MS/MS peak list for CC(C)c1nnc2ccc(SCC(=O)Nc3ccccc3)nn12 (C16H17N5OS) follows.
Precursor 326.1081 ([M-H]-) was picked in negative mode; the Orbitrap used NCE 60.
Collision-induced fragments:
50.0030 7
78.0216 6
91.0293 16
95.9904 7
121.9934 23
134.0712 7
145.0508 29
146.0585 26
161.0819 100
180.0553 9
181.0631 6
252.1236 4
